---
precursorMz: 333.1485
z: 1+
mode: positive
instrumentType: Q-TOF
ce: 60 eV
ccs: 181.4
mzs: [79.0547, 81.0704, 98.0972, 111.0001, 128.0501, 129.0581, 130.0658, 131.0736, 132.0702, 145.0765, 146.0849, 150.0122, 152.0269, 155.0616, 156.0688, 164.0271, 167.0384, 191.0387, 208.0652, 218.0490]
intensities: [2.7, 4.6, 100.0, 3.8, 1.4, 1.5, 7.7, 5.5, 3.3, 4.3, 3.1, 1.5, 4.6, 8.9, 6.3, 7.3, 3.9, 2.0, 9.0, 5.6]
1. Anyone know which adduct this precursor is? [M+H]+
2. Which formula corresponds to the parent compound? C17H21ClN4O
3. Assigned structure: C(=O)(Nc1cc(C)n(-c2cccc(Cl)c2)n1)C1CCCCCN1
